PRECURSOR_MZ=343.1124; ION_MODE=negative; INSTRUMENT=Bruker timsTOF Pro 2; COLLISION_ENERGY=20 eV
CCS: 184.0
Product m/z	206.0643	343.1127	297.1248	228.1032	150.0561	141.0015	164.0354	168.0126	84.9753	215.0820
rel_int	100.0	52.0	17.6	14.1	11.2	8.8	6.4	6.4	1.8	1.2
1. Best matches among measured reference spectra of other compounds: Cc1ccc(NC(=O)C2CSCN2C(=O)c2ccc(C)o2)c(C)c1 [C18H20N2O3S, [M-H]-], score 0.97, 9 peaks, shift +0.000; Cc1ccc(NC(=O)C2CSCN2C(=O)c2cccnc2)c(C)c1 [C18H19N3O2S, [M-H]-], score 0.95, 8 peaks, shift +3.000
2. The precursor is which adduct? [M-H]-
3. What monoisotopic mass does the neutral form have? 344.1195
4. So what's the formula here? C18H20N2O3S
5. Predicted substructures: amide, thioether, benzene ring, furan
6. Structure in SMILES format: Cc1ccc(C(=O)N2CSCC2C(=O)Nc2cccc(C)c2C)o1
